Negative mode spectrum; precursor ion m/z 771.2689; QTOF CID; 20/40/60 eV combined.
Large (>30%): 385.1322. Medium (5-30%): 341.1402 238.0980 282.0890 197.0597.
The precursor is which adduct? [2M-H]-
So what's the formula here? C22H18N4O3
Structure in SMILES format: O=C(O)C1CCC(c2nc3ccccc3c3nc(=O)c(-c4ccccc4)nn23)C1
